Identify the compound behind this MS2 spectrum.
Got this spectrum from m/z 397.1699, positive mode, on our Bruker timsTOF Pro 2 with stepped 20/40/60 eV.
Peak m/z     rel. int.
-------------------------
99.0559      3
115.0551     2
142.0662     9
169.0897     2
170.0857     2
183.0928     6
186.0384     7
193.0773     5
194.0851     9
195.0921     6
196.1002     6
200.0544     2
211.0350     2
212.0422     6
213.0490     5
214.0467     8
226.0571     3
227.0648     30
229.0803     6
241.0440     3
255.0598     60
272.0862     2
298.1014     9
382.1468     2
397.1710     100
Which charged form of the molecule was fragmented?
[M+H]+
Mass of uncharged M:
396.1620
Q: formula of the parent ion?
C21H25N4O2S+
Which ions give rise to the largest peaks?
298.1014 C16H16N3OS+; 255.0598 C14H11N2OS+; 241.0440 C13H9N2OS+; 229.0803 C13H13N2S+; 227.0648 C13H11N2S+; 213.0490 C12H9N2S+; 99.0559 C4H7N2O+
Label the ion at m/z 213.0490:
C12H9N2S+
For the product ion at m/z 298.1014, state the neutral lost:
C5H9NO
Proposed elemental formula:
C21H24N4O2S
What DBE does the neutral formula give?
12
Structural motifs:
amide, lactam, benzene ring, thiophene, pyrazole
Identified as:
3-methyl-1-(2-methylphenyl)-N-[2-oxo-1-(propan-2-yl)pyrrolidin-3-yl]-1H-thieno[2,3-c]pyrazole-5-carboxamide
Deduced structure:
Cc1ccccc1-n1nc(C)c2cc(C(=O)NC3CCN(C(C)C)C3=O)sc21
